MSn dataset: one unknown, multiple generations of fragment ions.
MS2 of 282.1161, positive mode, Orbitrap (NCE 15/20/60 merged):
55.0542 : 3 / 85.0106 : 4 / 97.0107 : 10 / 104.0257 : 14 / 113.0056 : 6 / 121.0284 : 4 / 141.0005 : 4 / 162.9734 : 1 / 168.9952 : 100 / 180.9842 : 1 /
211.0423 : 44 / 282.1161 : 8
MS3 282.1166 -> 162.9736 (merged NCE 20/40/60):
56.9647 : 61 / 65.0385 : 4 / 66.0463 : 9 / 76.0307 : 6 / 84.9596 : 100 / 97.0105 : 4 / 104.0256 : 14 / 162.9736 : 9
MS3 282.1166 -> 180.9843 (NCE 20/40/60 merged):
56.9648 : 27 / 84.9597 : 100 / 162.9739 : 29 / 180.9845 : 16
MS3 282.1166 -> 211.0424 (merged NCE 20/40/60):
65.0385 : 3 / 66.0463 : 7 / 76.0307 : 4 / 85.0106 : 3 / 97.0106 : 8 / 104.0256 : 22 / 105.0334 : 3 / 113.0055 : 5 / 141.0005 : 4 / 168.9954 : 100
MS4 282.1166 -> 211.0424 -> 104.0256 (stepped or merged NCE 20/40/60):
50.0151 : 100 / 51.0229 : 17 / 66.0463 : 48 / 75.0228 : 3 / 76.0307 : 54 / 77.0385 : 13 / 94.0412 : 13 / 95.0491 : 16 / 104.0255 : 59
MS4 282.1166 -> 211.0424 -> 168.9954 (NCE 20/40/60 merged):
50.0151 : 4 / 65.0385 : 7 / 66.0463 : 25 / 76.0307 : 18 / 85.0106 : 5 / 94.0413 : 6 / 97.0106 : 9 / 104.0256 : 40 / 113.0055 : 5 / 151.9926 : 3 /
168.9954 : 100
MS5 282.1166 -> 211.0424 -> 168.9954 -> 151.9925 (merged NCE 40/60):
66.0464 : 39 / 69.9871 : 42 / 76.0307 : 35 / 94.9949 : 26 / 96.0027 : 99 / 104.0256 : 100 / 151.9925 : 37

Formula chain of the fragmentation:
C14H20NO3S+ -(C4H9N)-> C10H11O3S+ -(C3H7O2S)-> C7H4O+
C14H20NO3S+ -(C4H9N)-> C10H11O3S+ -(C3H6)-> C7H5O3S+ -(HO)-> C7H4O2S+
Which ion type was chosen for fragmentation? [M+H]+
What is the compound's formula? C14H19NO3S
Output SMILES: C1CCC1NC(=O)c1ccccc1S(=O)(=O)C(C)C
